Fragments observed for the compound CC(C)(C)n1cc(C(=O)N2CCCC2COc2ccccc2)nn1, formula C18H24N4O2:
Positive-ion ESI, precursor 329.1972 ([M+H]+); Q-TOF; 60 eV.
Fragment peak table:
70.029   18 "C3H4NO+";
70.065   10 "C4H8N+";
77.039   32 "C6H5+";
79.054   20 "C6H7+";
80.050   12 "C5H6N+";
82.065   27 "C5H8N+";
84.081   100 "C5H10N+";
91.054   10 "C7H7+";
96.019   55 "C3H2N3O+";
105.070   23 "C8H9+";
106.067   9 "C7H8N+";
131.050   14 "C9H7O+"
CCS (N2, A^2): 184.5
